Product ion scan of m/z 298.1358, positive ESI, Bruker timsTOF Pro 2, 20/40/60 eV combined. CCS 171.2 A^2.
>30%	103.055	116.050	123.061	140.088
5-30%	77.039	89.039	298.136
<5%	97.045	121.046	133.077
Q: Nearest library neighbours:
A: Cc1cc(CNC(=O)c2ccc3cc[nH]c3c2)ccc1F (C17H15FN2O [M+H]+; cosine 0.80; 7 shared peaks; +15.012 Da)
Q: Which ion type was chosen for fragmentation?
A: [M+H]+
Q: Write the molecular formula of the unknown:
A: C17H16FN3O
Q: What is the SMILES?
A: N#Cc1ccc(CNC(=O)NCCc2cccc(F)c2)cc1
